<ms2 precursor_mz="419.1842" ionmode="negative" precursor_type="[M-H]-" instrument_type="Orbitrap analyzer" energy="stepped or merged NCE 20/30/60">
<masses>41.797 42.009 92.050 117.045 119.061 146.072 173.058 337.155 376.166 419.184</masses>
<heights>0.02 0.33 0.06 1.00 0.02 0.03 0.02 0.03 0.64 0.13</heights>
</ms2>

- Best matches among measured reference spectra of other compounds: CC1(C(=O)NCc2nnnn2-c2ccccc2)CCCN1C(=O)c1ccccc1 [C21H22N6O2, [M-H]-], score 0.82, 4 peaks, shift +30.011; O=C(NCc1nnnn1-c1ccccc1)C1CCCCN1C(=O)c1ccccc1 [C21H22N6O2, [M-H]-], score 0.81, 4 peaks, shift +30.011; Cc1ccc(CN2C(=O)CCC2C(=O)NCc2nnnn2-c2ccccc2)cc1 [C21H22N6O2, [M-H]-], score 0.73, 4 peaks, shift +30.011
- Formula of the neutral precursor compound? C22H24N6O3
- The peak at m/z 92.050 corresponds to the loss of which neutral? C16H17N5O3
- Report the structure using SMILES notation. COc1ccc(C2C(C(=O)NCc3nnnn3-c3ccccc3)CCC(=O)N2C)cc1
